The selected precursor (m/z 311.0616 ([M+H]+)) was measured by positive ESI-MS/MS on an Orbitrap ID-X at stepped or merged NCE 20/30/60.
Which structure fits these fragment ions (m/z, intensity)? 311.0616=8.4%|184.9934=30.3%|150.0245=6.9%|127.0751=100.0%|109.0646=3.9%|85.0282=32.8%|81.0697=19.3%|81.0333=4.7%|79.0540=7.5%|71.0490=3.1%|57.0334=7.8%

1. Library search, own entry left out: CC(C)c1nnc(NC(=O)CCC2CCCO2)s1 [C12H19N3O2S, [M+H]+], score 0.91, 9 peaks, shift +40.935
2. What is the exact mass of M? 310.0543
3. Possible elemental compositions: C14H15ClN2O2S (+0.2 ppm), C22H11Cl (-1.9 ppm), C8H16F2O8S (+3.0 ppm), C9H15ClF4N2OS (+4.4 ppm), C15H7F5N2 (+4.5 ppm); 41 CHNOPSFCl formulas within 5 ppm
4. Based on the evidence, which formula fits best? C14H15ClN2O2S
5. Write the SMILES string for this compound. O=C(CCC1CCCO1)Nc1nc2ccc(Cl)cc2s1
